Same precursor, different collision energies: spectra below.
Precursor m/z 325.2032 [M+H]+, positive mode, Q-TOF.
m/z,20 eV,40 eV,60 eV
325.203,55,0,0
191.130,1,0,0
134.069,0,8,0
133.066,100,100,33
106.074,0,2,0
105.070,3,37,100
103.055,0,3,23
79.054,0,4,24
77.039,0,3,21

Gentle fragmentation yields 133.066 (C9H9O+) as the main ion, while stronger fragmentation makes 105.070 (C8H9+) the main ion.
Write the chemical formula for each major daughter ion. 133.066 C9H9O+; 105.070 C8H9+; 103.055 C8H7+; 77.039 C6H5+. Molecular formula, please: C19H24N4O. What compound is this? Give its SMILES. Cc1ccc(C(=O)N2CCC(c3n[nH]c(C4CC4)n3)CC2)c(C)c1.
